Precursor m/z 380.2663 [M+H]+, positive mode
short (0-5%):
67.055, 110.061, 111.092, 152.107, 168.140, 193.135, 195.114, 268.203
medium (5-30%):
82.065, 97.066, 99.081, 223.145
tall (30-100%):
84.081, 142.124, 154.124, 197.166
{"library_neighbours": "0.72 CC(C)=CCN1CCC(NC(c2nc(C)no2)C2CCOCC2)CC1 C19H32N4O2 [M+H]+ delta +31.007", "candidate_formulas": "C19H33N5O3 (+1.8 ppm), C14H31F2N9O (-7.8 ppm), C16H35ClFN7 (-9.6 ppm); 18 CHNOPSFCl formulas within 10 ppm", "formula": "C19H33N5O3", "precursor_ion": "C19H34N5O3+", "diagnostic_ions": "84.081 = tetrahydropyridinium (piperidine type)", "groups": "secondary amine; urea; piperidine", "smiles": "CCNC(=O)N1CCC(NC(c2nc(C(C)C)no2)C2CCOCC2)CC1", "instrument": "Bruker timsTOF Pro 2", "collision_energy": "40 eV", "ccs": "193.2"}
